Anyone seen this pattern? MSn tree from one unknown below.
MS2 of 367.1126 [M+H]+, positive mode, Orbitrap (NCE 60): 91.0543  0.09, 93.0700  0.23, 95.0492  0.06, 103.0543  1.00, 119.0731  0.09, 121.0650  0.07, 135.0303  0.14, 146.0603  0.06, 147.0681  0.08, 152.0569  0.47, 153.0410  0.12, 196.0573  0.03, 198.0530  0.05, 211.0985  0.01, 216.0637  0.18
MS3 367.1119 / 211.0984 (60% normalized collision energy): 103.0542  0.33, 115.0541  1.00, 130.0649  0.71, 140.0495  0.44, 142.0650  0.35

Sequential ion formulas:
C15H14F3N6O2+, minus C3H3F3N2O2 gives C12H11N4+
- Elemental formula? C15H13F3N6O2
- Any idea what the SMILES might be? O(Cc1ccc(CNC(=O)C(F)(F)F)cc1)c1nc(N)nc2nc[nH]c12
